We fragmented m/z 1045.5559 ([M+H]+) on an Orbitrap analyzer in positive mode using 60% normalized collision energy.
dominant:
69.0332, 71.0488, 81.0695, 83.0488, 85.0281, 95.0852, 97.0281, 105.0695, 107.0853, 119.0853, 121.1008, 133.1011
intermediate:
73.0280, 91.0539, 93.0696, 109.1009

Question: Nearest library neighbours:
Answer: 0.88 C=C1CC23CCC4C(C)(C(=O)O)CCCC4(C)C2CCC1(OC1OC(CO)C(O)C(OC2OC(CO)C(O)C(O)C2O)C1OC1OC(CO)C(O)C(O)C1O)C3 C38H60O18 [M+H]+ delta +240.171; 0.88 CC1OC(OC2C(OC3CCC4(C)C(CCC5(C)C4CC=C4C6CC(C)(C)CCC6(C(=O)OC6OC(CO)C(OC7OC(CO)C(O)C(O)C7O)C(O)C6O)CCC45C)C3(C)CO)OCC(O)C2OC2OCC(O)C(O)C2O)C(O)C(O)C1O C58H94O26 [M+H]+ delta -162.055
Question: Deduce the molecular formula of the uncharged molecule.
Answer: C52H84O21
Question: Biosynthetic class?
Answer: Terpenoids > Triterpenoids
Question: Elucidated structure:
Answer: O1C(C=C(C)C)CC(C)(O)C2C3CCC4C5(C)CCC(OC6OCC(O)C(OC7OC(CO)C(O)C(O)C7OC7OCC(O)C(O)C7O)C6OC6OC(C)C(O)C(O)C6O)C(C)(C)C5CCC4(C)C34COC12C4
Question: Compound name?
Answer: Jujuboside B
Question: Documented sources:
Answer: Ziziphus jujuba, Ziziphus spina-christi and others
